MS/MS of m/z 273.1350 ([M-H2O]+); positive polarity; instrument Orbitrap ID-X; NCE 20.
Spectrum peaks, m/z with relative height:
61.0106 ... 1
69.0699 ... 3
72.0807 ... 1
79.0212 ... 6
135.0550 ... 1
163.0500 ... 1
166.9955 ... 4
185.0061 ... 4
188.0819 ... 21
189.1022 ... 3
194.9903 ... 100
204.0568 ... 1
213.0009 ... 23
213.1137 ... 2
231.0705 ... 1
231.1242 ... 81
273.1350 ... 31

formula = C16H21NO4
rdbe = 7
